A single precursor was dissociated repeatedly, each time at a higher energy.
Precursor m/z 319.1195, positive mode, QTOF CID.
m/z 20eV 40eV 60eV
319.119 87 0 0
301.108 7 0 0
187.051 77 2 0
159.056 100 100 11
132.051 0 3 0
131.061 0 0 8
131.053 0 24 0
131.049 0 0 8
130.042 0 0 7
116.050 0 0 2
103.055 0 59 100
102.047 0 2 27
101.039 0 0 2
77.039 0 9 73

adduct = [M+H]+
formula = C18H14N4O2
smiles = Cc1ccc(C#N)cc1NC(=O)Cc1n[nH]c(=O)c2ccccc12
